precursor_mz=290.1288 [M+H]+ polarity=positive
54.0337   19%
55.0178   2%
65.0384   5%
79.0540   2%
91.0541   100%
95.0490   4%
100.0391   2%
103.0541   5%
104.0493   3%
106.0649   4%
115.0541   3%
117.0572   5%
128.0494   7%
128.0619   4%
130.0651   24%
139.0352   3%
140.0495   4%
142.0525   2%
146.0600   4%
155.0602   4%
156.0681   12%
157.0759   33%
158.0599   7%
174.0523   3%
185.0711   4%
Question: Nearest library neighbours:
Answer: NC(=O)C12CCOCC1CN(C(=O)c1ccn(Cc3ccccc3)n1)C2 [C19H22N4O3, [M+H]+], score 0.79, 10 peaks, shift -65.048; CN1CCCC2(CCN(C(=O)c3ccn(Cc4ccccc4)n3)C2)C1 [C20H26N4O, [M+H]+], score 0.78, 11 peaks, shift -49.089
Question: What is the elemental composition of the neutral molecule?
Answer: C18H15N3O
Question: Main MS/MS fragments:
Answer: 185.0711 C11H9N2O+; 157.0759 C10H9N2+; 156.0681 C10H8N2+; 155.0602 C10H7N2+; 140.0495 C10H6N+; 117.0572 C8H7N+; 106.0649 C7H8N+; 91.0541 C7H7+
Question: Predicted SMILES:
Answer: O=C(NCc1ccccc1)c1cnnc(-c2ccccc2)c1
Question: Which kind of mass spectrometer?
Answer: Orbitrap ID-X
Question: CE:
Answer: 60% (normalized)
